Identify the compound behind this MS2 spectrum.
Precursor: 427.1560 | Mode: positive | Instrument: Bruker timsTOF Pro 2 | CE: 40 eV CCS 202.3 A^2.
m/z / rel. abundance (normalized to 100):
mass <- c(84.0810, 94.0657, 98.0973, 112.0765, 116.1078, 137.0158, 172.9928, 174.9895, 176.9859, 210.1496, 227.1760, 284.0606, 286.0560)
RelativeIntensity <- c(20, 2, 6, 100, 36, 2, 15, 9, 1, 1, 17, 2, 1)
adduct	[M+H]+
formula	C21H28Cl2N2O3
smiles	CC1CN(C(=O)C2CCN(C(=O)CCc3cccc(Cl)c3Cl)CC2)CC(C)O1
